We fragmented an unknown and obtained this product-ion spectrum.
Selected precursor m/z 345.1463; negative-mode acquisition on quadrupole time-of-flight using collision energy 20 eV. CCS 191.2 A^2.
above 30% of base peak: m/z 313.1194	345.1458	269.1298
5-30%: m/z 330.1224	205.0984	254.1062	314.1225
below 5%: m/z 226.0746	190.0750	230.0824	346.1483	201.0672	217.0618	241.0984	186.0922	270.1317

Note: [M-H]- assumed; M = 345.1463 + 1.0073 = 346.1536 Da.
Taking C18H22N2O5 from the 67 candidates at 10 ppm (+2.0 ppm error, RDBE 9).
Fragment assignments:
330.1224 C17H18N2O5-, loss of a methyl radical (CH3)
313.1194 C17H17N2O4-, loss of methanol (CH4O)
269.1298 C16H17N2O2-, loss of C2H4O3
205.0984 C11H13N2O2-, loss of C7H8O3
190.0750 C10H10N2O2-, loss of C8H11O3
Note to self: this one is COC(=O)C1CC(C(=O)Nc2ccc(OC)cc2C(=O)NC2CC2)C1, C18H22N2O5.
